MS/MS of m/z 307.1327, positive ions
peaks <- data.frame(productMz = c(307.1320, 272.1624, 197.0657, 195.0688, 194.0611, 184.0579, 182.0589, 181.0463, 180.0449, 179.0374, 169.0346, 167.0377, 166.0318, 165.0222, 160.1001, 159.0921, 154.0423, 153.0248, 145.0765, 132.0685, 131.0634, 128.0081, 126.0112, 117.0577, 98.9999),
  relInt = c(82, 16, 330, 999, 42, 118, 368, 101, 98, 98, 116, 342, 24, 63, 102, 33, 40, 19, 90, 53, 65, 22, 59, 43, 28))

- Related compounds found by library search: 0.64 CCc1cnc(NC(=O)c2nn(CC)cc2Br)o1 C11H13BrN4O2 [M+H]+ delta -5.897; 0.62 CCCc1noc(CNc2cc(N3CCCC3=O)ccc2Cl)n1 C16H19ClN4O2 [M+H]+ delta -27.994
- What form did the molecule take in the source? [M+H]+
- Formula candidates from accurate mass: C11H20FN4O3P (-0.9 ppm), C15H19ClN4O (+2.2 ppm), C14H24Cl2N2O (-3.7 ppm), C10H19ClF4N4 (+6.5 ppm); 42 CHNOPSFCl formulas within 10 ppm
- Determine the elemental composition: C15H19ClN4O
- Major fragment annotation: 195.0688 C10H12ClN2+, 179.0374 C9H8ClN2+, 167.0377 C8H8ClN2+, 160.1001 C10H12N2+, 145.0765 C9H9N2+
- Enter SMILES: CC(C)c1nnc(CN2CCN(C)c3cc(Cl)ccc32)o1
- Instrument: Bruker timsTOF Pro 2
- Collision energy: stepped 20/40/60 eV
- Collision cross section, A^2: 173.1
